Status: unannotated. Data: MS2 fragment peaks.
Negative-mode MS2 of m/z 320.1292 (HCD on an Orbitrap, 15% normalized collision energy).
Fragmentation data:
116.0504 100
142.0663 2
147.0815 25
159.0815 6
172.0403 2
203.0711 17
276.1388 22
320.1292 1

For [M-H]- the neutral molecule weighs 320.1292 + 1.0073 = 321.1365.
Within 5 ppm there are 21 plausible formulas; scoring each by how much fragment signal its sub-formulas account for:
C20H19NO3 -0.1 ppm, 100%
C11H21FN5O3P -0.4 ppm, 99%
C10H17F2N7O3 +1.2 ppm, 98%
C14H20N5O2P +3.2 ppm, 90%
C17H20FNO4 -3.6 ppm, 87%
Fragment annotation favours C20H19NO3, with a -0.1 ppm error and RDBE of 12.
Can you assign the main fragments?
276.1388 C19H18NO-, loss of carbon dioxide (CO2)
203.0711 C12H11O3-, loss of C8H7N
159.0815 C11H11O-, loss of C9H7NO2
147.0815 C10H11O-, loss of C10H7NO2
116.0504 C8H6N-, loss of C12H12O3
We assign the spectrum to Auxinole, formula C20H19NO3, SMILES Cc1ccc(C(=O)CC(C(=O)O)c2c[nH]c3ccccc23)c(C)c1.
The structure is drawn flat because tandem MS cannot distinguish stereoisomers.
